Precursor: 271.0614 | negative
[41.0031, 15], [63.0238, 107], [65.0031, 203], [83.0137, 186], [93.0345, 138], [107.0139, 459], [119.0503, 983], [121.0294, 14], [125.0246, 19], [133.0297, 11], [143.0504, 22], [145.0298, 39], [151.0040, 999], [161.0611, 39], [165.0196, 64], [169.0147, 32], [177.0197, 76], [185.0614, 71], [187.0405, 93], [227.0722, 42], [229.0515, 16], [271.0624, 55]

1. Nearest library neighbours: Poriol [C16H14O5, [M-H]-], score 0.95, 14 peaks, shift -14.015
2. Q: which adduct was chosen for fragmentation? [M-H]-
3. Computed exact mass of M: 272.0685
4. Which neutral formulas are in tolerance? C11H8F4N4 (+0.6 ppm), C15H12O5 (+0.7 ppm), C13H14F2O2S (+1.5 ppm), C10H13ClN4O3 (+3.9 ppm); 18 CHNOPSFCl formulas within 5 ppm
5. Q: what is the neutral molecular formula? C15H12O5
6. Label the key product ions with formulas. 151.0040 C7H3O4-, 119.0503 C8H7O-, 107.0139 C6H3O2-
7. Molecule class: Phenylpropanoids and polyketides / Linear 1,3-diarylpropanoids
8. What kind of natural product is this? Shikimates and Phenylpropanoids; Flavonoids; Chalcones
9. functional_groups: ketone; phenol; benzene ring
10. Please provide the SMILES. O=C(C=Cc1ccc(O)cc1)c1c(O)cc(O)cc1O
11. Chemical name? naringenin chalcone
12. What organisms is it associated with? Streptomyces venezuelae, Salvia xalapensis, Salvia leucantha, Populus tristis and others
13. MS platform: Orbitrap ID-X
14. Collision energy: NCE 45%
